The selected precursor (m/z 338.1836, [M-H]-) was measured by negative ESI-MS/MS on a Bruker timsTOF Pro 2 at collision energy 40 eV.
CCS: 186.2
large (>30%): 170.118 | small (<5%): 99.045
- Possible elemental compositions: C15H25N5O4 (+0.7 ppm), C12H26FN5O5 (-2.7 ppm), C16H21N9 (-3.3 ppm), C17H32Cl2FN (+3.8 ppm), C14H30ClN3O4 (-4.7 ppm); 26 CHNOPSFCl formulas within 10 ppm
- Deduce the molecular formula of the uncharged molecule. C15H25N5O4
- SMILES: O=C(NCc1nc(N(C)C)no1)NC(C)C1CC(C(=O)O)C1(C)C
